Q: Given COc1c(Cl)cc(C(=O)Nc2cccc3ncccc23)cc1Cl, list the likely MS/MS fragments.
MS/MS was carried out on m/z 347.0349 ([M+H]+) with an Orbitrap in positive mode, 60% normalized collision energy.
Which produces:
+++ [over 30%]	144.068, 202.966
++ [5 to 30%]	146.060
+ [up to 5%]	117.057, 139.005, 145.076, 171.055, 332.011
